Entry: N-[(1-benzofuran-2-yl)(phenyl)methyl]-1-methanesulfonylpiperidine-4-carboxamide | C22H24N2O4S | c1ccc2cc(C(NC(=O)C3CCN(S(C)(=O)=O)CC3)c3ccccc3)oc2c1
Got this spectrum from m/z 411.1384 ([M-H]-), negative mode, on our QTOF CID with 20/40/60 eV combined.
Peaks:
{78.9858, 3}(CH3O2S-) {93.9969, 12}(CH4NO2S-) {117.0350, 12}(C8H5O-) {119.0505, 8}(C8H7O-) {144.0458, 4}(C9H6NO-) {206.0733, 3}(C7H14N2O3S-) {222.0928, 34}(C15H12NO-) {227.1190, 6}(C14H15N2O-) {249.0801, 24}(C16H11NO2-) {305.0963, 3}(C15H17N2O3S-) {333.1620, 17}(C21H21N2O2-) {411.1381, 100}(C22H23N2O4S-)
